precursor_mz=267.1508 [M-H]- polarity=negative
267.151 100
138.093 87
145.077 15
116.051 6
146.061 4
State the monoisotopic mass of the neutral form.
268.1576
What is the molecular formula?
C17H20N2O
Composition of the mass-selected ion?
C17H19N2O-
MS2 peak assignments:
145.077 C9H9N2-, 138.093 C8H12NO-, 116.051 C8H6N-
SMILES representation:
O=C(NCc1cc2ccccc2[nH]1)C1CC2CCC1C2
Identify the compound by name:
N-[(1H-indol-2-yl)methyl]bicyclo[2.2.1]heptane-2-carboxamide
Instrument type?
Bruker timsTOF Pro 2
Energy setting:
20/40/60 eV combined
Collision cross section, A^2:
172.8
